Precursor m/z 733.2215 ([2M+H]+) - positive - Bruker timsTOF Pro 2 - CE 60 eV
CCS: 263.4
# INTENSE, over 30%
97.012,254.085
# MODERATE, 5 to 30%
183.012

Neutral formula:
C17H22N2O3S2
Give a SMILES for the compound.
CCN(CC)S(=O)(=O)c1cc(C(=O)NCc2cccs2)ccc1C
